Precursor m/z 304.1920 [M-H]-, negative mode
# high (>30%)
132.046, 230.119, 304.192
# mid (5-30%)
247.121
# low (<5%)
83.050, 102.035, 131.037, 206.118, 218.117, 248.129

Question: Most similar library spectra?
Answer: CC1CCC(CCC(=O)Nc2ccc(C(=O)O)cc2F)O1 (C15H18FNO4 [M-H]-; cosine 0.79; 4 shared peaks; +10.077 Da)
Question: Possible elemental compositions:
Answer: C18H27NO3 (+0.6 ppm), C12H28N5O2P (+4.0 ppm), C14H23N7O (+9.4 ppm); 10 CHNOPSFCl formulas within 10 ppm
Question: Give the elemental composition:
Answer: C18H27NO3
Question: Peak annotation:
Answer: 247.121 C14H17NO3-, 230.119 C14H16NO2-, 132.046 C8H6NO-
Question: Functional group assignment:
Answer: amide; alcohol; benzene ring
Question: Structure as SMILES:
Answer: CC(C)(C)OCc1ccccc1C(=O)NCC1CCCC1O
Question: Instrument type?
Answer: Bruker timsTOF Pro 2
Question: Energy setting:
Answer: stepped 20/40/60 eV
Question: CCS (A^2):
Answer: 180.3
